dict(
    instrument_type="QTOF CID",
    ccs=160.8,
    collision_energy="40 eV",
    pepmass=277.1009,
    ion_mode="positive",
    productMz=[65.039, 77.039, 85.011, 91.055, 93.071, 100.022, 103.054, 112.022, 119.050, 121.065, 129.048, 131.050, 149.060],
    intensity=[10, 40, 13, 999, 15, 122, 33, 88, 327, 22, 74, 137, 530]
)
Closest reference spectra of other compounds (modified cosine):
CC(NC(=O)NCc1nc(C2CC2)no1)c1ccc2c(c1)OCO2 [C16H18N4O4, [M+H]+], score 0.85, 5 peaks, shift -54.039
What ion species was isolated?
[M+H]+
Formula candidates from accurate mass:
C9H19F2O5P (-0.7 ppm), C14H16N2O2S (+1.4 ppm), C9H19F3N2S2 (-2.0 ppm), C11H14F2N2O4 (+5.3 ppm), C11H15ClF2N4 (-6.2 ppm); 35 CHNOPSFCl formulas within 10 ppm
What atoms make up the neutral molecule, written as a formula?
C14H16N2O2S
Note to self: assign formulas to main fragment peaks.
149.060 C9H9O2+; 131.050 C9H7O+; 129.048 C5H9N2S+; 119.050 C8H7O+; 112.022 C5H6NS+; 100.022 C4H6NS+; 91.055 C7H7+; 77.039 C6H5+
Deduced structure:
Cc1ncsc1CNC(C)c1cccc2c1OCO2
Known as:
[1-(1,3-dioxaindan-4-yl)ethyl][(4-methyl-1,3-thiazol-5-yl)methyl]amine
